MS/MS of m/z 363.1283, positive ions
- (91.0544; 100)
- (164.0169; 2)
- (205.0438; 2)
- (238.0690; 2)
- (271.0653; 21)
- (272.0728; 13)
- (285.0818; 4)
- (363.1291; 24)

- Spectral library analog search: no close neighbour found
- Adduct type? [M+H]+
- Neutral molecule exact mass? 362.1201
- Formula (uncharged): C20H18N4OS
- Which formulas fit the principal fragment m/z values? 285.0818 C14H13N4OS+, 272.0728 C13H12N4OS+, 271.0653 C13H11N4OS+, 91.0544 C7H7+
- Neutral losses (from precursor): C6H6 (benzene) to 285.0818; C7H8 (toluene) to 271.0653
- What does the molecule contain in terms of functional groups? benzene ring, thiophene, imidazole, pyrimidine
- What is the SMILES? O=c1[nH]c(Cc2nccn2Cc2ccccc2)nc2sc3c(c12)CCC3
- Instrument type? Bruker timsTOF Pro 2
- CE: 40 eV
- CCS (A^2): 190.4
